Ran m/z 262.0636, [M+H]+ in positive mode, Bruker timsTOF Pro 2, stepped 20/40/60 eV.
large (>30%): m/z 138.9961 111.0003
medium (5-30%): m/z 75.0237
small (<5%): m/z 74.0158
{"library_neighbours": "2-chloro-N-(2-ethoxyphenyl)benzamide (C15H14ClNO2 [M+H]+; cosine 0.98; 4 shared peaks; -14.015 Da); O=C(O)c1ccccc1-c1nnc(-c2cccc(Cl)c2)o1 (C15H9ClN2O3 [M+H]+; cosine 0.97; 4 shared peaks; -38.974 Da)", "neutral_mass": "261.0557", "candidate_formulas": "C14H12ClNO2 (+2.6 ppm), C20H7N (-5.8 ppm), C7H9ClFN7O (+8.5 ppm), C7H6F3N7O (-8.7 ppm); 32 CHNOPSFCl formulas within 10 ppm", "formula": "C14H12ClNO2", "fragments": "138.9961 C7H4ClO+; 111.0003 C6H4Cl+; 75.0237 C6H3+", "smiles": "COc1ccccc1NC(=O)c1ccccc1Cl"}
